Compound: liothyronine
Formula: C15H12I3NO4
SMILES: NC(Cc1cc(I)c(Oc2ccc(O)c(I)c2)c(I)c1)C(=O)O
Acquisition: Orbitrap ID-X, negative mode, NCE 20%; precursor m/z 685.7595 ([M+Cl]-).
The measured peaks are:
126.9044 [100%] <I->
72.0086 [24%] <C2H2NO2->
649.7841 [18%] <C15H11I3NO4->
